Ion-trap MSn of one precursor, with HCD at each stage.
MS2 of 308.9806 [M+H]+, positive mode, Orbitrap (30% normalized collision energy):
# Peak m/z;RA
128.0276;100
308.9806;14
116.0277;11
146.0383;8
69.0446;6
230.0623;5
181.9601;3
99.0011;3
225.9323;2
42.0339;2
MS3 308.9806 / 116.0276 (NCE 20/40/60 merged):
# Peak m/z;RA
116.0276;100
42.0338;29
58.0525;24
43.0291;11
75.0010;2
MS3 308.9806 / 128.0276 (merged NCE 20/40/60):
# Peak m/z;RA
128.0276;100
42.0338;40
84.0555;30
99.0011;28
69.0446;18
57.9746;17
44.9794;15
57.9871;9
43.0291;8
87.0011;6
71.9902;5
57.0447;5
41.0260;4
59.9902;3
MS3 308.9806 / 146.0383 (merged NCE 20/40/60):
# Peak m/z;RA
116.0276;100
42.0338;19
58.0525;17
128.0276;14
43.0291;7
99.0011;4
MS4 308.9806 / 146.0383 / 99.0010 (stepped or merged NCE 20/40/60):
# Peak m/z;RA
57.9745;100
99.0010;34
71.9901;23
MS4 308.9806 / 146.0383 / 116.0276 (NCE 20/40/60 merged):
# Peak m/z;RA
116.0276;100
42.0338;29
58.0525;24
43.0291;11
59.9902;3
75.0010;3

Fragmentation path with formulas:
C11H10BrN4S+, minus C8H4BrN gives C3H6N3S+
C11H10BrN4S+, minus C7H4BrN gives C4H6N3S+
Which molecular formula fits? C11H9BrN4S. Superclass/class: Organosulfur compounds > Thioethers > Aryl thioethers. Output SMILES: Cc1nnc2n1N=C(c1ccc(Br)cc1)CS2.
